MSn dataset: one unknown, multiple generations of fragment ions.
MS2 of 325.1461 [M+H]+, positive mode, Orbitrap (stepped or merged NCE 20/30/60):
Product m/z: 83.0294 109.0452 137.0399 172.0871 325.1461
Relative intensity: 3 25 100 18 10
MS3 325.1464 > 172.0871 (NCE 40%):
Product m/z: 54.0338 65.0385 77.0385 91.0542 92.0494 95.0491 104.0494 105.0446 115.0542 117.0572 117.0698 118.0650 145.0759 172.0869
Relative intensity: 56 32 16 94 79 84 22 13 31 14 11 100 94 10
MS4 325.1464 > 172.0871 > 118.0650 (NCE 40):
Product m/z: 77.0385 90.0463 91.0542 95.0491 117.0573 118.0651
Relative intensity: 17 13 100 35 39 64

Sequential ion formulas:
C18H18FN4O+ -(C8H8FNO)-> C10H10N3+ -(C2H2N2)-> C8H8N+
formula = C18H17FN4O
smiles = Cc1cccc(C(=O)NCCc2cnn(-c3ccccc3)n2)c1F
